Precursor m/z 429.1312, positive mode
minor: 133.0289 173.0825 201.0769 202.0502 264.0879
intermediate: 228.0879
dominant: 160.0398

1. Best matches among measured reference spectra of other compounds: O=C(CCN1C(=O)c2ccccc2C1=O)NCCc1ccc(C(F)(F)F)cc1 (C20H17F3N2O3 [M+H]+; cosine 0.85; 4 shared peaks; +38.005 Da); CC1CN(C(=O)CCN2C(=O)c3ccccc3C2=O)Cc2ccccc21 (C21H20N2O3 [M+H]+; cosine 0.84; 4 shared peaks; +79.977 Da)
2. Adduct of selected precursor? [M+H]+
3. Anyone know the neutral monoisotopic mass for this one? 428.1233
4. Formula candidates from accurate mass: C24H19F3O4 (+0.9 ppm), C22H16N6O4 (+1.4 ppm), C20H23F3N2OS2 (+8.3 ppm), C18H25F4O3PS (+9.6 ppm); 254 CHNOPSFCl formulas within 10 ppm
5. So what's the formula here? C22H16N6O4
6. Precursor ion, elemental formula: C22H17N6O4+
7. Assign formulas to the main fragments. 228.0879 C11H10N5O+, 202.0502 C11H8NO3+, 160.0398 C9H6NO2+
8. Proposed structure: O=C(CCN1C(=O)c2ccccc2C1=O)Nc1ccc(-n2ncc3c(=O)[nH]cnc32)cc1
9. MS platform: Bruker timsTOF Pro 2
10. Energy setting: 40 eV
11. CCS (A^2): 211.6
